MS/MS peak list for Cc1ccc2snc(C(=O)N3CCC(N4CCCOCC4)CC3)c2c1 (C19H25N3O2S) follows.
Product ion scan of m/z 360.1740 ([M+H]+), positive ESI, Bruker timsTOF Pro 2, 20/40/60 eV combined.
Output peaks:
# ProductMz,INTENSITY,Ion
176.017,100.0,C9H6NOS+
360.175,79.7,C19H26N3O2S+
148.022,63.3,C8H6NS+
259.091,12.0,C14H15N2OS+
205.044,10.4,C10H9N2OS+
104.050,7.0,
178.013,5.3,
121.011,4.3,
277.101,3.5,
102.092,2.9,C5H12NO+
84.081,2.4,C5H10N+
CCS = 183.8
